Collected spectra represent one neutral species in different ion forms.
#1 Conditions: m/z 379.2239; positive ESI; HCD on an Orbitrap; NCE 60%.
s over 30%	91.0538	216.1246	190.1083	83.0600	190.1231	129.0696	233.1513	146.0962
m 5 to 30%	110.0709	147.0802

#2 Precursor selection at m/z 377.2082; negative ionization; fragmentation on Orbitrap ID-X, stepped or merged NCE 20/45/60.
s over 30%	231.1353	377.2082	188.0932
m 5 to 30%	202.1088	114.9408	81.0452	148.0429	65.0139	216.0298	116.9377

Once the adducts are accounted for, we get 378.2166 from 379.2239 as [M+H]+; 378.2155 from 377.2082 as [M-H]-.
{"formula": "C21H26N6O", "fragments": "from the [M-H]- precursor, 231.1353 C11H15N6-, 202.1088 C10H12N5-, 188.0932 C9H10N5-, 81.0452 C4H5N2-, 65.0139 C3HN2-", "smiles": "Cc1nc(NCCNC(=O)CCCc2ccccc2)cc(-n2ccnc2C)n1"}
